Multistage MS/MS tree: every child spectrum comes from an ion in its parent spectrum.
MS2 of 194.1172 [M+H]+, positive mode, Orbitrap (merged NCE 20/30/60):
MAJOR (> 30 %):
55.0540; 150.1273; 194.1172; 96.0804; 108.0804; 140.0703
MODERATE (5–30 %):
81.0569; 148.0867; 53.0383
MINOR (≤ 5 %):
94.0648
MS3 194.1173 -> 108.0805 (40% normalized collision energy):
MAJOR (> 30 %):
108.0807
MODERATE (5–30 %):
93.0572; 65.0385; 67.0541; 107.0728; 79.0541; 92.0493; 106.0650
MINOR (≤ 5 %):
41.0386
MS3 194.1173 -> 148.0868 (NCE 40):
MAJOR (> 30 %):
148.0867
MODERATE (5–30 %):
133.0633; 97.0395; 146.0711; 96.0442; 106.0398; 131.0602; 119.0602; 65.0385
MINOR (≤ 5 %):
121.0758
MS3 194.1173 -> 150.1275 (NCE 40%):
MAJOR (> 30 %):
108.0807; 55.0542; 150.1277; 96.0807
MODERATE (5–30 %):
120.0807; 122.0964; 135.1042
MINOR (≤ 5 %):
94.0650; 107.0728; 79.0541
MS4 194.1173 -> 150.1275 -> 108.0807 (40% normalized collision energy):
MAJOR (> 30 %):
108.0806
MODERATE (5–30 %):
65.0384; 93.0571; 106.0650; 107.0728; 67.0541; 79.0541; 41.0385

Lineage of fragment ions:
C11H16NO2+ -(C4H6O2)-> C7H10N+
C11H16NO2+ -(CO2)-> C10H16N+ -(C3H6)-> C7H10N+
Formula: C11H15NO2
Smiles: Cc1cc(C(=O)O)c(C)n1CC1CC1
